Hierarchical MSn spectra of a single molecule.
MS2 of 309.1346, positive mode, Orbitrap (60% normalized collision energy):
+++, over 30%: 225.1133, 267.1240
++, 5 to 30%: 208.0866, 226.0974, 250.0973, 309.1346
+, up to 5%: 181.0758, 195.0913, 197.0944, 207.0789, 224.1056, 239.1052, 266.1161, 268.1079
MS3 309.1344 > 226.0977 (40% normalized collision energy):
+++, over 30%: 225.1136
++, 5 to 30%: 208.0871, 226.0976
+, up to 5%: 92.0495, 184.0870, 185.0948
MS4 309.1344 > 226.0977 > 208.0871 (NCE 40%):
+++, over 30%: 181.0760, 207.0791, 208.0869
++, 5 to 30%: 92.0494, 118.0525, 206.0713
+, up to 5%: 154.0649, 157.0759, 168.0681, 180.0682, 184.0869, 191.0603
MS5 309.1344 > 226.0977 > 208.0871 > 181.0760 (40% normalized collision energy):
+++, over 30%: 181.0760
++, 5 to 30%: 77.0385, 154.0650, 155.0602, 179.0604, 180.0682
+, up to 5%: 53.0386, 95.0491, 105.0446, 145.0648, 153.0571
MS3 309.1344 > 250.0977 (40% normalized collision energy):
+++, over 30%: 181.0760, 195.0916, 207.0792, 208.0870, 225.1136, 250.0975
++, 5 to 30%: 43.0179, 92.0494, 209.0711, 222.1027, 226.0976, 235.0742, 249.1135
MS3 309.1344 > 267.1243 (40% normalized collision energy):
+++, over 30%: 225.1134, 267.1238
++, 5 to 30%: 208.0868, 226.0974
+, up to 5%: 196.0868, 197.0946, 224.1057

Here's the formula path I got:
C17H17N4O2+ -(C2H5NO)-> C15H12N3O+
C17H17N4O2+ -(C2H2O)-> C15H15N4O+
1. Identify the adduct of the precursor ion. [M+H]+
2. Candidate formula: C17H16N4O2
3. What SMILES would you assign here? CC(=O)Nc1cc(NC(C)=O)cc(-c2nc3ccccc3[nH]2)c1
